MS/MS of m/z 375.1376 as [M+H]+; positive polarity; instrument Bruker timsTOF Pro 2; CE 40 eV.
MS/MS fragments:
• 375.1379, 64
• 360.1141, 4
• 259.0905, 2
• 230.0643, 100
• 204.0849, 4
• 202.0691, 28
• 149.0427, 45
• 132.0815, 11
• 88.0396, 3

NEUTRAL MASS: 374.1300
PRECURSOR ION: C19H23N2O4S+
FRAGMENTS: 360.1141 C18H20N2O4S+; 230.0643 C13H12NOS+; 204.0849 C12H14NS+; 202.0691 C12H12NS+
NEUTRAL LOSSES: CH3 (a methyl radical) to 360.1141
FORMULA: C19H22N2O4S
RDBE: 10
GROUPS: carboxylic acid, amide, benzene ring, morpholine, thiazole
SMILES: CCc1ccc(-c2nc(C)c(C(=O)N3CCOC(CC(=O)O)C3)s2)cc1
